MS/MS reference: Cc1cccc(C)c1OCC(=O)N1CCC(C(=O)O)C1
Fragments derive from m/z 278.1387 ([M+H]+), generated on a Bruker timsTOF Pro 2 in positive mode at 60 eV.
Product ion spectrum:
strong (>30%): 112.0764 [C6H10NO+]
medium (5-30%): 70.0658 [C4H8N+] 77.0388 [C6H5+] 79.0541 [C6H7+] 82.0647 [C5H8N+] 87.0311 [C3H5NO2+] 91.0544 [C7H7+] 103.0533 [C8H7+] 105.0701 [C8H9+] 114.0558 [C5H8NO2+] 128.0716 [C6H10NO2+] 135.0812 [C9H11O+]
CCS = 166.0
